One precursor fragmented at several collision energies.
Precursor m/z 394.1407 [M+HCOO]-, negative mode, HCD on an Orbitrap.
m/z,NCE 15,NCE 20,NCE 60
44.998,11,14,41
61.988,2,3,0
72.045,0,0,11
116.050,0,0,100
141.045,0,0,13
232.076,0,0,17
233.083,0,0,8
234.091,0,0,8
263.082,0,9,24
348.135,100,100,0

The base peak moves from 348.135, C20H18N3O3-, at the lowest energy to 116.050, C8H6N-, at the highest.
Q: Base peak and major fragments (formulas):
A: 348.135 C20H18N3O3-, 263.082 C16H11N2O2-, 232.076 C16H10NO-, 141.045 C9H5N2-, 116.050 C8H6N-, 72.045 C3H6NO-, 44.998 CHO2-
Q: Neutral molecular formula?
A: C20H19N3O3
Q: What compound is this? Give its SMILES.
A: CNC(=O)C1Cc2c([nH]c3ccccc23)C(c2ccc3c(c2)OCO3)N1
